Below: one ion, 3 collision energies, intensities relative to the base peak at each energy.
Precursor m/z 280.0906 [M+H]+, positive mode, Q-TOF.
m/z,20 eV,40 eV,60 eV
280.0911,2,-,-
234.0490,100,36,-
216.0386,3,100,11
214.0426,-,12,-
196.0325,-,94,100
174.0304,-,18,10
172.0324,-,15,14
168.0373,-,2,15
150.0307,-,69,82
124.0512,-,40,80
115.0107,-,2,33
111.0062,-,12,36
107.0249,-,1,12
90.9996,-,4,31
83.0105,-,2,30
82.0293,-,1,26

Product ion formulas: 234.0490 C8H7F3N3O2+; 216.0386 C8H5F3N3O+; 214.0426 C8H6F2N3O2+; 168.0373 C7H4F2N3+; 111.0062 C3H2F3O+; 90.9996 C3HF2O+; 83.0105 C2H2F3+
Top-ranked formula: C10H12F3N3O3
Proposed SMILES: O=C(OCC)c1cn(C)nc1NC(=O)CC(F)(F)F
